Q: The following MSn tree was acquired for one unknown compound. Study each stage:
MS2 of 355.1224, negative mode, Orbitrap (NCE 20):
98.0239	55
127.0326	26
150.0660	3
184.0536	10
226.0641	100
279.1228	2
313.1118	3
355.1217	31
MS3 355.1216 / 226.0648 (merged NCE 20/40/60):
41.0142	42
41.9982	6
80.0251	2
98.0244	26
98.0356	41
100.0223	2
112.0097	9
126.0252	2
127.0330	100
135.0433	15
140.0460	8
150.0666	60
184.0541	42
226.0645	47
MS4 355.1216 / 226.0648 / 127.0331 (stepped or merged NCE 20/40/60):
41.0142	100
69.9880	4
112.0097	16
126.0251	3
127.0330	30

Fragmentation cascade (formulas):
C18H19N4O2S-, minus C9H7N gives C9H12N3O2S-, minus C4H5NO2 gives C5H7N2S-
ADDUCT: [M-H]-
FORMULA: C18H20N4O2S
SMILES: CC(=O)NC(Cc1c[nH]c2ccccc12)C(=O)Nc1nc(C)c(C)s1
